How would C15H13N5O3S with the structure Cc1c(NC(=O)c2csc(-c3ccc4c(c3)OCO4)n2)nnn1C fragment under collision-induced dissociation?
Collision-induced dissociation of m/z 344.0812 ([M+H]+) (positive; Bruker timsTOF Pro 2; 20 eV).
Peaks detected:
{"peaks": [[232.0070, 63, "C11H6NO3S+"], [234.0046, 4], [257.0386, 4], [298.0647, 41], [300.0627, 3], [316.0754, 4], [326.0711, 16, "C15H12N5O2S+"], [344.0815, 100, "C15H14N5O3S+"]]}
CCS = 180.2
